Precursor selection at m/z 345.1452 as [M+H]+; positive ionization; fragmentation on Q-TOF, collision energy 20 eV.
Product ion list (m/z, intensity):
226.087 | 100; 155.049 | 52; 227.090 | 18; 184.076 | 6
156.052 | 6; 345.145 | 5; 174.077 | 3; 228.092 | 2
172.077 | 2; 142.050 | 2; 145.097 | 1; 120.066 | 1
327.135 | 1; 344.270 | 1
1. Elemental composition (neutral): C18H20N2O5
2. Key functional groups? carboxylic acid; amide; methoxy; benzene ring
3. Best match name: 3-methoxy-2-{3-[(naphthalen-2-yl)formamido]propanamido}propanoic acid
4. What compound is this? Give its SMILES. COCC(NC(=O)CCNC(=O)c1ccc2ccccc2c1)C(=O)O
